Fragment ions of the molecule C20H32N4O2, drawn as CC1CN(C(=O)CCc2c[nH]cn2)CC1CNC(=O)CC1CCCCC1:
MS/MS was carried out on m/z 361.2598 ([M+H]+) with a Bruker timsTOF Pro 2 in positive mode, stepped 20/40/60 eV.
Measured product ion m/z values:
30-100%: m/z 81.045 123.056 239.212 361.260
5-30%: m/z 95.060 97.101 98.097 115.123
0-5%: m/z 96.081 221.201
Collision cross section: 194.6
